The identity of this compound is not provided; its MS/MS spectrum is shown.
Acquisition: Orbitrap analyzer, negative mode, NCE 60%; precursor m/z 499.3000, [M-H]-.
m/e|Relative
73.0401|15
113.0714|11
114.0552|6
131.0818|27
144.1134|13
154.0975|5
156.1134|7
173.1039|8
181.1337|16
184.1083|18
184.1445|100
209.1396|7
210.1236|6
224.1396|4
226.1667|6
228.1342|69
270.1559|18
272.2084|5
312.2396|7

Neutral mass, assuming [M-H]-: 499.3000 + 1.0073 = 500.3073 Da.
At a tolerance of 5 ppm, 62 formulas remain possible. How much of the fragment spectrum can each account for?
C21H40N8O6 +0.4 ppm, 100%
C19H42F2N8O3S +0.8 ppm, 100%
C24H39F3N6O2 -2.8 ppm, 100%
C22H41FN8O2S +3.1 ppm, 100%
Fragment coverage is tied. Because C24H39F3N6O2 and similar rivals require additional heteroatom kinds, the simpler C21H40N8O6 is chosen (+0.4 ppm; RDBE 6).
Interpreting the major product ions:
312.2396 C15H30N5O2-, loss of C6H9N3O4
272.2084 C12H26N5O2-, loss of C9H13N3O4
270.1559 C11H20N5O3-, loss of C10H19N3O3
226.1667 C10H20N5O-, loss of C11H19N3O5
224.1396 C11H18N3O2-, loss of C10H21N5O4
184.1083 C8H14N3O2-, loss of C13H25N5O4
173.1039 C6H13N4O2-, loss of C15H26N4O4
113.0714 C5H9N2O-, loss of C16H30N6O5
73.0401 C2H5N2O-, loss of C19H34N6O5
The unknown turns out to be Tuftsin; its formula is C21H40N8O6 and its SMILES is OC(=O)C(CCCN=C(N)N)NC(=O)C1CCCN1C(=O)C(CCCCN)NC(=O)C(N)C(C)O.
Is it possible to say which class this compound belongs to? Organic Polymers / Polypeptides
